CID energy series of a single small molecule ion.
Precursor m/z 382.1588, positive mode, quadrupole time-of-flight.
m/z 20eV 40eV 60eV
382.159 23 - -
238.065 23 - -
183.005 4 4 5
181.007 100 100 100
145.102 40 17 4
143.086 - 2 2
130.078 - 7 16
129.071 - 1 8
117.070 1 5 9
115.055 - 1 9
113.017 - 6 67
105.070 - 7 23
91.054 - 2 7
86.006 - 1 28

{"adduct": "[M+H]+", "fragments": "181.007 C7H5N2O2S+; 145.102 C11H13+; 130.078 C10H10+; 113.017 C4H5N2S+; 105.070 C8H9+", "formula": "C21H23N3O2S", "smiles": "S1CCn2c1ncc(C(=O)N(C1CC1)C1CC(c3ccccc3C)C1)c2=O"}
